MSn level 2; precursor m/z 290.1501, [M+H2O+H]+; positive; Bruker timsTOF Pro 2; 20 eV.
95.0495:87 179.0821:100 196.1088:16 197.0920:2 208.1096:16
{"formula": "C15H17N3O2", "fragments": "179.0821 C9H11N2O2+", "groups": "amide, benzene ring", "smiles": "Cc1ccc(C)c(NC(=O)C(=O)NCc2ccc[nH]2)c1", "name": "N'-(2,5-dimethylphenyl)-N-[(1H-pyrrol-2-yl)methyl]ethanediamide"}
